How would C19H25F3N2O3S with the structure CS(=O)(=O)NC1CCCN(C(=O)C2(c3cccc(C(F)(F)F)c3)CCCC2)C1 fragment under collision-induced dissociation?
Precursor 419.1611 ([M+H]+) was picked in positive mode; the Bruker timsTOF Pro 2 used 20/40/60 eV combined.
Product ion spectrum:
* 84.082 -> 7 [C5H10N+]
* 159.043 -> 92 [C8H6F3+]
* 173.077 -> 3
* 179.086 -> 39
* 185.058 -> 3 [C10H8F3+]
* 213.090 -> 100 [C12H12F3+]
* 419.162 -> 35 [C19H26F3N2O3S+]
